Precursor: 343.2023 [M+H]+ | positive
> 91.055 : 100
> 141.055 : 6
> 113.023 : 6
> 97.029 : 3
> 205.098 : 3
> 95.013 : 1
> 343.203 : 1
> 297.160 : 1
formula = C20H26N2O3
precursor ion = C20H27N2O3+
fragments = 141.055 C7H9O3+; 113.023 C5H5O3+; 91.055 C7H7+
diagnostic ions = 91.055 = benzyl/tropylium
groups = ester; amide; tertiary amine; benzene ring; pyrrolidine
name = ethyl 1-[(3aR,6aS)-5-benzyl-octahydropyrrolo[3,4-c]pyrrole-2-carbonyl]cyclopropane-1-carboxylate
smiles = CCOC(=O)C1(C(=O)N2CC3CN(Cc4ccccc4)CC3C2)CC1
instrument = Bruker timsTOF Pro 2
collision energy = 40 eV
ccs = 184.6
